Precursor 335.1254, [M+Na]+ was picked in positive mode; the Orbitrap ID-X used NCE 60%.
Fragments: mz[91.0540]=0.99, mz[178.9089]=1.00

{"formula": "C19H20O4", "precursor_ion": "C19H20NaO4+", "fragments": "91.0540 C7H7+", "diagnostic_ions": "91.0540 = benzyl/tropylium", "class": "Benzenoids > Benzene and substituted derivatives > Benzoic acids and derivatives", "groups": "ester; benzene ring", "smiles": "CCCCOC(=O)c1ccccc1C(=O)OCc1ccccc1", "name": "Benzyl butyl phthalate"}
